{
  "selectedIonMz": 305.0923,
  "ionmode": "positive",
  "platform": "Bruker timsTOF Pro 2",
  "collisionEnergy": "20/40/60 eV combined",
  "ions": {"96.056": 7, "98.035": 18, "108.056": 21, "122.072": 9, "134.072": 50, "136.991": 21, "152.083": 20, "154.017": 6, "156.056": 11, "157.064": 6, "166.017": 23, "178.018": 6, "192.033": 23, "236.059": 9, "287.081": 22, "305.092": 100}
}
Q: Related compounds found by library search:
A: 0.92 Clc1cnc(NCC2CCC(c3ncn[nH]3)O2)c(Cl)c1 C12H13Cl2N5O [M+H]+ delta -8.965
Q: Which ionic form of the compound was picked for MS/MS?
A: [M+H]+
Q: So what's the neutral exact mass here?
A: 304.0839
Q: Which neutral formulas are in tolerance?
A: C13H13ClN6O (+3.6 ppm), C15H19ClF2S (-4.5 ppm), C10H19ClF2N2O2S (+8.7 ppm); 62 CHNOPSFCl formulas within 10 ppm
Q: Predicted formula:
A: C13H13ClN6O
Q: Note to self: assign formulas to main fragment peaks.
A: 287.081 C13H12ClN6+, 192.033 C9H7ClN3+, 166.017 C7H5ClN3+, 134.072 C7H8N3+, 108.056 C5H6N3+
Q: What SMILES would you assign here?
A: N#Cc1nc(NCC2CCC(c3ncn[nH]3)O2)ccc1Cl
Q: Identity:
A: 3-chloro-6-({[(2R,5S)-5-(1H-1,2,4-triazol-5-yl)oxolan-2-yl]methyl}amino)pyridine-2-carbonitrile
